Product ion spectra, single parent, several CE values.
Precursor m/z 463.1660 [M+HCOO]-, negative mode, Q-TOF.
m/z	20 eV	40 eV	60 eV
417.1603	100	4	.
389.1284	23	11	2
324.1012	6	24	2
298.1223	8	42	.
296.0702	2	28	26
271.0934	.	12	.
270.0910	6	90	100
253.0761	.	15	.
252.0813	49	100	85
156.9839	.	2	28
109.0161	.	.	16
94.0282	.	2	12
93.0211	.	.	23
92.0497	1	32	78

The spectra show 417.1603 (C20H25N4O4S-) as the strongest signal at low energy, with 270.0910 (C11H16N3O3S-) taking its place at high energy.
So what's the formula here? C20H26N4O4S. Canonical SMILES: CCOc1ccncc1S(=O)(=O)N1CCCCC1CNC(=O)Nc1ccccc1. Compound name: 3-({1-[(4-ethoxypyridin-3-yl)sulfonyl]piperidin-2-yl}methyl)-1-phenylurea.
